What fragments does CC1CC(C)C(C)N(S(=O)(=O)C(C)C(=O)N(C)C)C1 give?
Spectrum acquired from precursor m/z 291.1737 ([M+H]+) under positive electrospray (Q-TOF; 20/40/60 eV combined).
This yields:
  69.0703 (rel. 2) <C5H9+>
  70.0660 (rel. 3) <C4H8N+>
  72.0449 (rel. 7) <C3H6NO+>
  72.0813 (rel. 54) <C4H10N+>
  100.0761 (rel. 31) <C5H10NO+>
  112.1128 (rel. 4) <C7H14N+>
  128.1437 (rel. 52) <C8H18N+>
  154.1593 (rel. 3)
  164.0380 (rel. 100) <C5H10NO3S+>
  291.1742 (rel. 5) <C13H27N2O3S+>
CCS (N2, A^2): 163.8
